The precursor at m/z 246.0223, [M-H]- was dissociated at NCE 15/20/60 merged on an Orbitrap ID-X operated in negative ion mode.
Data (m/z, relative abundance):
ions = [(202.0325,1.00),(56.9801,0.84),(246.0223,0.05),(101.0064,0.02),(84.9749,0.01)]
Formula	C12H9NO3S
Fragments	202.0325 C11H8NOS-
Neutral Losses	CO2 (carbon dioxide) to 202.0325
Smiles	O=C(O)c1cnc(-c2ccc3c(c2)CCO3)s1
Name	2-(2,3-dihydro-1-benzofuran-5-yl)-1,3-thiazole-5-carboxylic acid
